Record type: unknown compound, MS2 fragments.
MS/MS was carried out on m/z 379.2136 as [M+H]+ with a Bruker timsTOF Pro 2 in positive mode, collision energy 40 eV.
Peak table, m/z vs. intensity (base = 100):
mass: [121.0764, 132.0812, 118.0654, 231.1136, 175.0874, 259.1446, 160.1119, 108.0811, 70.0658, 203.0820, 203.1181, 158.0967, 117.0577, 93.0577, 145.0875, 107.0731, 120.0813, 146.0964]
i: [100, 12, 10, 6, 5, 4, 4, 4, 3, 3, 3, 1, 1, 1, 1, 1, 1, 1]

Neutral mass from [M+H]+: 379.2136 - 1.0073 = 378.2063 Da.
Taking C22H26N4O2 from the 52 candidates at 10 ppm (+2.0 ppm error, RDBE 12).
Working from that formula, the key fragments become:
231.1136 C13H15N2O2+, loss of C9H12N2
175.0874 C10H11N2O+, loss of C12H16N2O
132.0812 C9H10N+, loss of C13H17N3O2
121.0764 C7H9N2+, loss of C15H18N2O2
118.0654 C8H8N+, loss of C14H19N3O2
Structural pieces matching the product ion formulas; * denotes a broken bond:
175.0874 *C1CC(=O)N(C)C1c1cccnc1
121.0764 *C(c1cccnc1)N(*)C
118.0654 *C(*)N(C)c1ccccc1
Note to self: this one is CN1C(=O)CC(C(=O)N2CCC(N(C)c3ccccc3)C2)C1c1cccnc1, C22H26N4O2.
